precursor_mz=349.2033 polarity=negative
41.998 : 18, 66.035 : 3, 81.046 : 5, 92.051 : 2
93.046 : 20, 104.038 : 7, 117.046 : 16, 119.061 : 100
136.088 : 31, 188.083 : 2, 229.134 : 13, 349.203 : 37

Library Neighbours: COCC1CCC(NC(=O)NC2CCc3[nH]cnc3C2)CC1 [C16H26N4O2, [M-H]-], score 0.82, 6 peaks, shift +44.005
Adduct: [M-H]-
Neutral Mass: 350.2107
Formula: C21H26N4O
Precursor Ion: C21H25N4O-
Fragments: 136.088 C7H10N3-; 119.061 C7H7N2-; 93.046 C5H5N2-
Diagnostic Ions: 41.998 = cyanate
Smiles: O=C(NC1CCc2nc[nH]c2C1)NC1C2CCC1Cc1ccccc1C2
Instrument: Orbitrap ID-X, MSn scans merged into one pseudo-MS2
Collision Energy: NCE 20/30/40/60 merged
